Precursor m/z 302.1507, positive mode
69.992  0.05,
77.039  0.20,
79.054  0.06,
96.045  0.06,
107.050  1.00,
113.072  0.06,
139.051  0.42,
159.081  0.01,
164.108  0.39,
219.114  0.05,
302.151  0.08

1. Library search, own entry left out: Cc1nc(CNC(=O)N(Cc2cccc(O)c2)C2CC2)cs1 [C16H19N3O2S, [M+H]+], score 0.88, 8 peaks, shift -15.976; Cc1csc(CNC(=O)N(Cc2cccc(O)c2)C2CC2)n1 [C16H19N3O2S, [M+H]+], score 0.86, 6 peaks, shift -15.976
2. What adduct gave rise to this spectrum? [M+H]+
3. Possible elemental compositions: C10H25Cl2N5O (-0.6 ppm), C16H19N3O3 (+2.6 ppm), C13H23ClF3NO (+4.6 ppm); 30 CHNOPSFCl formulas within 10 ppm
4. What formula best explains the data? C16H19N3O3
5. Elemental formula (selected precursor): C16H20N3O3+
6. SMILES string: Cc1nc(NC(=O)N(Cc2cccc(O)c2)C2CC2)oc1C
7. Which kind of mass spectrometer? Bruker timsTOF Pro 2
8. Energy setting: 20/40/60 eV combined
9. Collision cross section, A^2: 175.0
